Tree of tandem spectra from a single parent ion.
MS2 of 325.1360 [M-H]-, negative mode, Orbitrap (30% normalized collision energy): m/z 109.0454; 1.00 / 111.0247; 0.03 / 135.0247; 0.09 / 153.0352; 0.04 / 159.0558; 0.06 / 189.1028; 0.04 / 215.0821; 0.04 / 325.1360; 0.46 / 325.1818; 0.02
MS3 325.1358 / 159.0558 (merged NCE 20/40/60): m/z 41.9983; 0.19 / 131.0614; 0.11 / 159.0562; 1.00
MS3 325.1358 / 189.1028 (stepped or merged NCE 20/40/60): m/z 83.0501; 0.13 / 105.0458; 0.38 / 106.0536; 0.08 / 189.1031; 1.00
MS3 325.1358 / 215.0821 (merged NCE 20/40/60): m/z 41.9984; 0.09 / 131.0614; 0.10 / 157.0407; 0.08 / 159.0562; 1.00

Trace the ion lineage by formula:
C19H18FN2O2-, minus C10H11FO gives C9H7N2O-
C19H18FN2O2-, minus C8H5FO gives C11H13N2O-
C19H18FN2O2-, minus C7H7F gives C12H11N2O2-
Determine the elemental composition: C19H19FN2O2. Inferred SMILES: O=C(Cc1ccc(F)cc1)Nc1ccc(N2CCCCC2=O)cc1.
